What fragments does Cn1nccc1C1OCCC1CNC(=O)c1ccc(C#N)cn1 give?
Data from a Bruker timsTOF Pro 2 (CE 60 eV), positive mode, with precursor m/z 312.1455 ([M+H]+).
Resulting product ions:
msms <- data.frame(mz = c(76.0193, 83.0503, 94.0658, 95.0611, 103.0298, 106.0658, 107.0611, 119.0623, 121.0403, 121.0764, 122.0840, 123.0919, 131.0606, 133.0764, 134.0847, 153.1034),
  intensity = c(5, 5, 9, 8, 100, 8, 4, 13, 6, 10, 7, 6, 6, 6, 5, 6))
CCS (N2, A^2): 177.9
